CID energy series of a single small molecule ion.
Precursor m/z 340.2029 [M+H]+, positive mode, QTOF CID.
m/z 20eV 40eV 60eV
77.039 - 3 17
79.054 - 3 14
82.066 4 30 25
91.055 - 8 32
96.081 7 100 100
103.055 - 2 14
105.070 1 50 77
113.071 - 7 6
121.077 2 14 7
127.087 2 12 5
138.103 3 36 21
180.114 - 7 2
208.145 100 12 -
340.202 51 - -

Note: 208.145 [C11H18N3O+] is the top peak at low CE, replaced by 96.081 [C6H10N+] once the energy is high.
Formula: C20H25N3O2
Smiles: CC(C)c1nnc(C23CCC2CCN3C(=O)CCc2ccccc2)o1
